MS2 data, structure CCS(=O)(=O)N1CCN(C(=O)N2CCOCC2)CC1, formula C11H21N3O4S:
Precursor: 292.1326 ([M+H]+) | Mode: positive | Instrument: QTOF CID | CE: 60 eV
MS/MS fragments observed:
MAJOR (above 30% of base peak) at m/z 70.0296 [C3H4NO+].
MODERATE (5-30%) at m/z 68.0506 [C4H6N+], 88.0769 [C4H10NO+], 113.0709 [C5H9N2O+], 114.0559 [C5H8NO2+].
MINOR (below 5%) at m/z 70.0660 [C4H8N+], 71.0611 [C3H7N2+].
CCS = 158.9
